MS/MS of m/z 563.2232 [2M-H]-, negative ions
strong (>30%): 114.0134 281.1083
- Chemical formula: C12H18N4O2S
- Which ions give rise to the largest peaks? 114.0134 C3H4N3S-
- Give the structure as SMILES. Cc1nnc(NC(=O)NC2CC3CC(CO)CC32)s1
- Instrument: Bruker timsTOF Pro 2
- CE: stepped 20/40/60 eV
- CCS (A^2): 232.0
